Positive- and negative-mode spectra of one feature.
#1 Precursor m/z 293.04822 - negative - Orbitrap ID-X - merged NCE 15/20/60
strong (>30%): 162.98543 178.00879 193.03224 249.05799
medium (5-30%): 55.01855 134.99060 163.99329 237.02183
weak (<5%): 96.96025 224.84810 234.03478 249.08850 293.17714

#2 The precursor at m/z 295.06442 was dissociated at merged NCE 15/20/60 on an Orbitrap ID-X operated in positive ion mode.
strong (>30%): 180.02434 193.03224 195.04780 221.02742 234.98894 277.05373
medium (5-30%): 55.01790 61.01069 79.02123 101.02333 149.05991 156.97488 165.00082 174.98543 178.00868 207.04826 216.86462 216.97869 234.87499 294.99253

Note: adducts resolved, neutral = 294.0555 from 293.04822 as [M-H]-; 294.0571 from 295.06442 as [M+H]+.
Formula	C14H14O5S
Fragments	from the [M+H]+ precursor, 277.05373 C14H13O4S+, 221.02742 C11H9O3S+, 195.04780 C10H11O2S+, 193.03224 C10H9O2S+, 180.02434 C9H8O2S+
Smiles	COc1cc2cc(C(=O)CCC(=O)O)sc2cc1OC
Name	MSA-2
